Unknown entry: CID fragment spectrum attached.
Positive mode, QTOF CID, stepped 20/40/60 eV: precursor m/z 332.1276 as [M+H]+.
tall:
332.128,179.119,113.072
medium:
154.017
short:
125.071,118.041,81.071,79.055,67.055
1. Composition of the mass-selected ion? C16H19ClN5O+
2. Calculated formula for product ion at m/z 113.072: C5H9N2O+
3. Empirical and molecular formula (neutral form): C16H18ClN5O
4. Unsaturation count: 10
5. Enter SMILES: c1c(C#N)cnc(NC2CCC(Cc3nnc(CC)o3)C2)c1Cl
